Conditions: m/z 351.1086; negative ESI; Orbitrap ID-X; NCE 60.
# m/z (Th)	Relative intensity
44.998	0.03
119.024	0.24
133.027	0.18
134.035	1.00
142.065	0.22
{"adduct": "[M+HCOO]-", "formula": "C17H14N4O2", "fragments": "142.065 C10H8N-; 134.035 C6H4N3O-; 133.027 C6H3N3O-", "rdbe": "13", "name": "5-{5-[2-(1H-INDOL-3-YL)ETHYL]-1,2,4-OXADIAZOL-3-YL}-1,2-DIHYDROPYRIDIN-2-ONE", "smiles": "O=c1ccc(-c2noc(CCc3c[nH]c4ccccc34)n2)c[nH]1"}
